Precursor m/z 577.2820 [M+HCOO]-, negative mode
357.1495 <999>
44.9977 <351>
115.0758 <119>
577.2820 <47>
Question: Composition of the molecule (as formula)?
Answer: C30H41FO7
Question: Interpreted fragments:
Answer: 115.0758 C6H11O2-, 44.9977 CHO2-
Question: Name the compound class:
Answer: Steroids and steroid derivatives / Pregnane steroids
Question: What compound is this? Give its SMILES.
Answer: CC(C)(C)CC(=O)OCC(=O)C12OC(C)(C)OC1CC1C3CCC4=CC(=O)C=CC4(C)C3(F)C(O)CC12C
Question: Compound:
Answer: Triamcinolone hexacetonide
Question: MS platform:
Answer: Orbitrap ID-X
Question: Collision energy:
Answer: NCE 20
